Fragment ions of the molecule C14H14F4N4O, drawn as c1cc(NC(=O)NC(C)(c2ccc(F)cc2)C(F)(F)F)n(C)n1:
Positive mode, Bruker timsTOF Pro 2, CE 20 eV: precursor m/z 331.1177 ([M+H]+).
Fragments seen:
331.118: 100%; 124.051: 76%; 98.071: 73%
